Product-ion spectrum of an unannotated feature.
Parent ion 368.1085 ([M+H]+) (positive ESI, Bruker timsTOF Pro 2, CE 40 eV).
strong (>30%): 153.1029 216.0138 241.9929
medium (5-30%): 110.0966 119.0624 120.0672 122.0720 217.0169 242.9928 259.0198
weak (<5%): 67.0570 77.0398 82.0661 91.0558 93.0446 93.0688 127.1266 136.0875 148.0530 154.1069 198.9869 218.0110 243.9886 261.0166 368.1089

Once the [M+H]+ adduct is accounted for, M = 368.1085 - 1.0073 = 367.1012 Da.
The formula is C15H22BrN5O (+1.2 ppm, RDBE 7).
Annotated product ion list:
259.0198 C8H12BrN4O+, loss of C7H11N
241.9929 C8H9BrN3O+, loss of C7H14N2
216.0138 C7H11BrN3+, loss of C8H12N2O
153.1029 C8H13N2O+, loss of C7H10BrN3
122.0720 C6H8N3+, loss of C9H15BrN2O
119.0624 C7H7N2+, loss of C8H16BrN3O
110.0966 C7H12N+, loss of C8H11BrN4O
Product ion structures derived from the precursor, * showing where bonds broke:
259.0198 *NC(=O)Nc1cc(N(C)C)c(Br)cn1
241.9929 *C(=O)Nc1cc(N(C)C)c(Br)cn1
216.0138 *Nc1cc(N(C)C)c(Br)cn1
153.1029 *C(=O)NC1CC2CCC(C1)N2
Pretty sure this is CN(C)c1cc(NC(=O)NC2CC3CCC(C2)N3)ncc1Br - formula checks out as C15H22BrN5O.
